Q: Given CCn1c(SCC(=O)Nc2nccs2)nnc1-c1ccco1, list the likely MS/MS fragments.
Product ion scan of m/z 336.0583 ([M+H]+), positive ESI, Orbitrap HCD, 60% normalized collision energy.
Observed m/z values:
ProductMz, relative abundance, Ion
65.0384, 5, 
71.9900, 2, C2H2NS+
93.0333, 7, 
94.0285, 100, 
95.0126, 24, 
101.0166, 5, C3H5N2S+
113.0166, 7, C4H5N2S+
121.0395, 63, 
122.0598, 42, 
136.0505, 2, C6H6N3O+
149.0345, 20, 
180.0227, 17, C7H6N3OS+
194.0382, 22, C8H8N3OS+
208.0175, 4, C8H6N3O2S+
208.0540, 4, C9H10N3OS+
236.0490, 16, C10H10N3O2S+
